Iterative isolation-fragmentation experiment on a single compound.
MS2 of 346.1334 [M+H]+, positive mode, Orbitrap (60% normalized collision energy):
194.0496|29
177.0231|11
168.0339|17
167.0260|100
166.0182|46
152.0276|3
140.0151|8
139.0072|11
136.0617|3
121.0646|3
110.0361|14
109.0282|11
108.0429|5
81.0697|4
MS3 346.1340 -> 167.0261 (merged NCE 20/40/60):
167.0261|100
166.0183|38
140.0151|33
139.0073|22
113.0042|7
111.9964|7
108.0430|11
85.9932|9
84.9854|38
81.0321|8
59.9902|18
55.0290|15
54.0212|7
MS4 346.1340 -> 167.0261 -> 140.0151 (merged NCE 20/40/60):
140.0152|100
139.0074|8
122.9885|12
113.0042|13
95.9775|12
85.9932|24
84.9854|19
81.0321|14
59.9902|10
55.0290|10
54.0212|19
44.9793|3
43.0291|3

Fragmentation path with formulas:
C16H20N5O2S+ -(C11H15O2)-> C5H5N5S+ -(CHN)-> C4H4N4S+
formula: C16H19N5O2S
smiles: CCCOc1ccc(OCCSc2nc3ncnc(N)c3[nH]2)cc1
